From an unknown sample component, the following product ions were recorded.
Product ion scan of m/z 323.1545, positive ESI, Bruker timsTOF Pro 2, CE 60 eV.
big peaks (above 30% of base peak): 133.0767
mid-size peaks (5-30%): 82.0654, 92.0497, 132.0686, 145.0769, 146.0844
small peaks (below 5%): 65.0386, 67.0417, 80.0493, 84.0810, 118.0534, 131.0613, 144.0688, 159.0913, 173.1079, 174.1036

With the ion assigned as [M+H]+, the free molecule has mass 323.1545 - 1.0073 = 322.1472.
Formula: C15H22N4O2S, +2.7 ppm, RDBE 7 (one of 39 candidates at 10 ppm).
Fragment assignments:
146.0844 C9H10N2+, loss of C6H13N2O2S
145.0769 C9H9N2+, loss of C6H14N2O2S
133.0767 C8H9N2+, loss of C7H14N2O2S
132.0686 C8H8N2+, loss of C7H15N2O2S
118.0534 C7H6N2+, loss of C8H17N2O2S
84.0810 C5H10N+, loss of C10H13N3O2S
82.0654 C5H8N+, loss of C10H15N3O2S
Matched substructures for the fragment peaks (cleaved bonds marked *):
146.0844 *Cc1cnc2c(C)cccn12
145.0769 *Cc1cnc2c(C)cccn12
133.0767 *c1cnc2c(C)cccn12
132.0686 *c1cnc2c(C)cccn12
In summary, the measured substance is CCNS(=O)(=O)C1CCN(Cc2cnc3c(C)cccn23)C1, of composition C15H22N4O2S.
